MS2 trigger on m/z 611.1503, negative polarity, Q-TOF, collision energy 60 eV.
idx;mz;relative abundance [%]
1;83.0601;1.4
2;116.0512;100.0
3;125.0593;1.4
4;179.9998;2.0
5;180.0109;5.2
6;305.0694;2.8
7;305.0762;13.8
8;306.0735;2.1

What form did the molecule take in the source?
[2M-H]-
MolecularFormula:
C13H14N4O3S
Precursor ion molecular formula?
C26H27N8O6S2-
Putative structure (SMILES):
N#Cc1ccccc1CS(=O)(=O)c1nnc(O)n1CCC
